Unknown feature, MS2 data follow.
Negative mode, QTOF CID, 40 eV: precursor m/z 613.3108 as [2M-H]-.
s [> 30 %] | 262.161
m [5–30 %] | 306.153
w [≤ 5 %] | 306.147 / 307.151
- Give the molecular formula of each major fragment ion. 262.161 C16H21FNO-
- Formula: C17H22FNO3
- Any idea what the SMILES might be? O=C(O)C(c1ccc(F)cc1)N1CCC2(O)CCCCC2C1
